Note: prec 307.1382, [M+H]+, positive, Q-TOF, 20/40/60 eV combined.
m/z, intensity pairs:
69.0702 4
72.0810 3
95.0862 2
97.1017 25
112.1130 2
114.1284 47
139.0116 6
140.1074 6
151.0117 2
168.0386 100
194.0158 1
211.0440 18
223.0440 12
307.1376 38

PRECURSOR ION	C12H18F3N4O2+
FRAGMENTS	223.0440 C6H6F3N4O2+, 211.0440 C5H6F3N4O2+, 168.0386 C4H5F3N3O+, 140.1074 C8H14NO+, 139.0116 C3H2F3N2O+, 114.1284 C7H16N+, 97.1017 C7H13+, 69.0702 C5H9+
FORMULA	C12H17F3N4O2
GROUPS	urea, trifluoromethyl
SMILES	C(CC)C1(CNC(=O)NCc2nc(C(F)(F)F)no2)CC1
NAME	3-[(1-propylcyclopropyl)methyl]-1-{[3-(trifluoromethyl)-1,2,4-oxadiazol-5-yl]methyl}urea
